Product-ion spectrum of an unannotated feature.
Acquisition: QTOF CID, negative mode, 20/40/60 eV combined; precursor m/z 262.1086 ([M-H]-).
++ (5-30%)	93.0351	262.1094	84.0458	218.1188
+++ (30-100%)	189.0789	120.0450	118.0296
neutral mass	263.1158
precursor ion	C14H16NO4-
fragments	218.1188 C13H16NO2-; 189.0789 C11H11NO2-; 120.0450 C7H6NO-; 118.0296 C7H4NO-; 93.0351 C6H5O-; 84.0458 C4H6NO-
neutral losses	CO2 (carbon dioxide) to 218.1188
formula	C14H17NO4
rdbe	7
groups	carboxylic acid, amide, benzene ring
smiles	CCOc1ccccc1CNC(=O)C1(C(=O)O)CC1
